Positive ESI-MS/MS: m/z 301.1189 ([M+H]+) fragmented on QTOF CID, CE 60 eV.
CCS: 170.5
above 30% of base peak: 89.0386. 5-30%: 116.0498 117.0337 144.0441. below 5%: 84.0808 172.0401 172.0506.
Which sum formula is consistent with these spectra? C16H16N2O4
Give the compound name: 1-[3-(1,3-oxazol-5-yl)benzoyl]piperidine-2-carboxylic acid
Structure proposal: O=C(O)C1CCCCN1C(=O)c1cccc(-c2cnco2)c1
